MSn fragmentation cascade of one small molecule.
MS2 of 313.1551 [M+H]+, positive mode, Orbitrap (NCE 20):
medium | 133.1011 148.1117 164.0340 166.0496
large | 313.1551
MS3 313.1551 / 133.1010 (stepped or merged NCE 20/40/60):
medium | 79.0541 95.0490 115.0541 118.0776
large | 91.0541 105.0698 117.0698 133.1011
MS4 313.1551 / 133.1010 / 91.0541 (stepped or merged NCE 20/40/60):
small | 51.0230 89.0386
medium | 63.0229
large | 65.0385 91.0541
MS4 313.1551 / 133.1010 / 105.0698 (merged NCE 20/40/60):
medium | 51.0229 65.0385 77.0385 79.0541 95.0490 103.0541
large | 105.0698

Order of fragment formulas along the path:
C18H21N2O3+, minus C8H8N2O3 gives C10H13+, minus C3H6 gives C7H7+
C18H21N2O3+, minus C8H8N2O3 gives C10H13+, minus C2H4 gives C8H9+
1. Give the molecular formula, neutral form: C18H20N2O3
2. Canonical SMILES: Cc1ncc(C(=O)O)cc1C(=O)NCc1ccc(C(C)C)cc1
3. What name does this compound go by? 6-methyl-5-({[4-(propan-2-yl)phenyl]methyl}carbamoyl)pyridine-3-carboxylic acid
